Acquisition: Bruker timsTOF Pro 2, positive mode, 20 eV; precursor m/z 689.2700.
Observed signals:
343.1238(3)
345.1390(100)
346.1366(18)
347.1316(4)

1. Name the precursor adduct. [2M+H]+
2. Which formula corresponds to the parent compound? C17H20N4O2S
